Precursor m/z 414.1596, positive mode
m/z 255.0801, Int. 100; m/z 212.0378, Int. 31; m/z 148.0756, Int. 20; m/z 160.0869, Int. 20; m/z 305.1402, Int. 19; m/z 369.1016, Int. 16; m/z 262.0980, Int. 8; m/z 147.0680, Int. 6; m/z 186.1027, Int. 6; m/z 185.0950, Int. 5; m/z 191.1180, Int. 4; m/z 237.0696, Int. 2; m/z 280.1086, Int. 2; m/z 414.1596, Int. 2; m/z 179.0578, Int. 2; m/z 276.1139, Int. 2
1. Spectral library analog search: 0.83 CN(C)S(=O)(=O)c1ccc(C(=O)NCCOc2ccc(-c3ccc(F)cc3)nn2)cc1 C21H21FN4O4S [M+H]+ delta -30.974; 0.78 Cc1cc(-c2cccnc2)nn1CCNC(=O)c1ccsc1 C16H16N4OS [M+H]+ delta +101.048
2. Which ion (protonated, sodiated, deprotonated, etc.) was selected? [M+H]+
3. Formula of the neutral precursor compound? C20H23N5O3S
4. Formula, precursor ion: C20H24N5O3S+
5. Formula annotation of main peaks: 255.0801 C11H15N2O3S+, 212.0378 C9H10NO3S+, 148.0756 C9H10NO+
6. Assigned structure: C(Cn1nc(-c2cccnc2)cc1C)NC(=O)c1ccc(S(=O)(=O)N(C)C)cc1
7. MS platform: Orbitrap ID-X
8. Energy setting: NCE 45
